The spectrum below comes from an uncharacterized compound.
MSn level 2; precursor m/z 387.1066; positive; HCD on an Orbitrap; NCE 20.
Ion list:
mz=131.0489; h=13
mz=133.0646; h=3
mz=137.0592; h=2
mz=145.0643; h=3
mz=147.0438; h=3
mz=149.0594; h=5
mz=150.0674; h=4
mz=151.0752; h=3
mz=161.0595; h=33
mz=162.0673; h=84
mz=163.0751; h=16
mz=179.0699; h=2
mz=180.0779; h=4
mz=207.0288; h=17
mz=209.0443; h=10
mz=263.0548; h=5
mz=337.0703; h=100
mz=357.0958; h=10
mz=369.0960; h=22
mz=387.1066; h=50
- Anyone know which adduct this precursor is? [M+H]+
- So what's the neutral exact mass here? 386.1002
- Formula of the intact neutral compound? C20H18O8
- How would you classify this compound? Coumarinolignans
- Compound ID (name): Cleomiscosin A
- Annotated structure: COc1cc(C2Oc3c(OC)cc4ccc(=O)oc4c3OC2CO)ccc1O
